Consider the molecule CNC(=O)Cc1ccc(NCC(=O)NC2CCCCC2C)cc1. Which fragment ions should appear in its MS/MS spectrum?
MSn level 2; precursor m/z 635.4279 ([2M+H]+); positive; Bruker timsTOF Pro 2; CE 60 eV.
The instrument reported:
> 30 %: 177.103 [C10H13N2O+]. 5–30 %: 97.102 [C7H13+], 114.128 [C7H16N+], 259.180 [C16H23N2O+]. ≤ 5 %: 146.062 [C9H8NO+], 222.125 [C11H16N3O2+], 318.219 [C18H28N3O2+].
Ion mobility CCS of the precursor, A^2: 257.8
